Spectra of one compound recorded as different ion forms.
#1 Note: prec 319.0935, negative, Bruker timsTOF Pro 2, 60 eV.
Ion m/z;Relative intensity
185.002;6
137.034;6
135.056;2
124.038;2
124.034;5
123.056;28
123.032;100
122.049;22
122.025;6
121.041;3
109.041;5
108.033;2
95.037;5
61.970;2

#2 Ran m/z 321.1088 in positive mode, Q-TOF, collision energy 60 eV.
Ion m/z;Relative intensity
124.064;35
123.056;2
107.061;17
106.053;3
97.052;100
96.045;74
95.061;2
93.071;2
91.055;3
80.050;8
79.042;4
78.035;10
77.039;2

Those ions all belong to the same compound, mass 320.1008 from 319.0935 as [M-H]-; 320.1015 from 321.1088 as [M+H]+.
{"formula": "C13H18F2N2O3S", "fragments": "from the [M-H]- precursor, 185.002 C6H5N2O3S-; 123.056 C6H7N2O-; 122.049 C6H6N2O-; 109.041 C5H5N2O-; 95.037 C5H5NO-", "smiles": "Cc1cc(NS(=O)(=O)CC2CCCC(F)(F)C2)c[nH]c1=O", "name": "1-(3,3-difluorocyclohexyl)-N-(5-methyl-6-oxo-1,6-dihydropyridin-3-yl)methanesulfonamide"}
